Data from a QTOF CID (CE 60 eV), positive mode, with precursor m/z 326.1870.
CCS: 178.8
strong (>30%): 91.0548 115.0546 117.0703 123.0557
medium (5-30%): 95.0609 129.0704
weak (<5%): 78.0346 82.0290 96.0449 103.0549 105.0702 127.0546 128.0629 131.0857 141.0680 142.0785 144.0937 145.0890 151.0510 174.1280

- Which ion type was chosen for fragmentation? [M+H]+
- Elemental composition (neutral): C19H23N3O2
- Structure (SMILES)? CCCC1c2ccccc2CCN1C(=O)c1nc(C)c(C)[nH]c1=O
